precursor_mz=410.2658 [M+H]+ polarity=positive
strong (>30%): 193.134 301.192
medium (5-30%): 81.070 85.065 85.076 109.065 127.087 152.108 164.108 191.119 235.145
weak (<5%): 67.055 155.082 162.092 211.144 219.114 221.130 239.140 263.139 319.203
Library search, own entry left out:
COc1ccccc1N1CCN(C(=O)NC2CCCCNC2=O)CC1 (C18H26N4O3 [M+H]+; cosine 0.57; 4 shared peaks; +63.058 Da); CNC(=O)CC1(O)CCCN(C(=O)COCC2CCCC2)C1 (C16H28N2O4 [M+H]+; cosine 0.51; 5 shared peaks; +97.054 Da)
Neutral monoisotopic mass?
409.2577
Formula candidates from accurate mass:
C21H35N3O5 (+2.1 ppm), C20H40ClNO5 (-2.4 ppm), C21H44ClNS2 (-4.5 ppm), C25H35N3S (+8.2 ppm); 42 CHNOPSFCl formulas within 10 ppm
MolecularFormula:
C21H35N3O5
Proposed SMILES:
CN(C)C(=O)C1CN(C(=O)CC2(O)CCCC2)CCN1C(=O)CC1(O)CCCC1
Which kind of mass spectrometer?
Bruker timsTOF Pro 2
Energy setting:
40 eV
Collision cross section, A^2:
200.3
